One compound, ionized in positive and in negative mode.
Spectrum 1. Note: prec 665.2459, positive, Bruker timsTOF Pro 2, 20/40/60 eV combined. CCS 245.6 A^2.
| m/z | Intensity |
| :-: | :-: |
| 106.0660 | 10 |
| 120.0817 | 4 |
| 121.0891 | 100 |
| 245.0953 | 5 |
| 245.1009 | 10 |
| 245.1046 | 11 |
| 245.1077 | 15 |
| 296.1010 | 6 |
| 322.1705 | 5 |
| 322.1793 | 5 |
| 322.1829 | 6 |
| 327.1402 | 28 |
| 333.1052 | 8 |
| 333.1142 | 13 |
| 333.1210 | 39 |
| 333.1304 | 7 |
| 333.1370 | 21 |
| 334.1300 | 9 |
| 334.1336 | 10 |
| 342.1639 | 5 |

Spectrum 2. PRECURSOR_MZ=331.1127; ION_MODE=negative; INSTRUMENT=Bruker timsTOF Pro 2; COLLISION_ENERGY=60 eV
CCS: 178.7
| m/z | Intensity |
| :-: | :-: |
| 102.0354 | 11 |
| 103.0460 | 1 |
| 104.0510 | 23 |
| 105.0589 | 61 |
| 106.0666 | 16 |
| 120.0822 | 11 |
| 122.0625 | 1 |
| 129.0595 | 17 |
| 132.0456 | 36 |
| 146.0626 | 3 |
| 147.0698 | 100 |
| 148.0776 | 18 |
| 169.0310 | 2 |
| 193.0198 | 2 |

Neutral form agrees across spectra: 332.1193 from 665.2459 as [2M+H]+, 332.1200 from 331.1127 as [M-H]-.
Based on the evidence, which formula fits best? C17H20N2O3S. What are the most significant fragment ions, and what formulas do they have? from the [M-H]- precursor, 148.0776 C9H10NO-; 147.0698 C9H9NO-; 132.0456 C8H6NO-; 105.0589 C7H7N-; 104.0510 C7H6N-. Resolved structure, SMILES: CC(=O)Nc1cc(S(=O)(=O)Nc2ccc(C)cc2C)ccc1C.
